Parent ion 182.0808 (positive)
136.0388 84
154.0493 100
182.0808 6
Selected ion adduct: [M+H]+
How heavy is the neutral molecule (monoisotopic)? 181.0739
Candidate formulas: C7H13F2NS (-0.8 ppm), C9H11NO3 (-2.0 ppm), C4H12ClN5O (+2.7 ppm)
Q: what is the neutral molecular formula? C9H11NO3
Key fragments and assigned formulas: 154.0493 C7H8NO3+; 136.0388 C7H6NO2+
Name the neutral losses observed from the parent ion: C2H4 (ethylene) to 154.0493, C2H6O (ethanol) to 136.0388
Structure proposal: CCOc1nccc(C)c1C(=O)O
Instrument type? Orbitrap ID-X
Collision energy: NCE 20
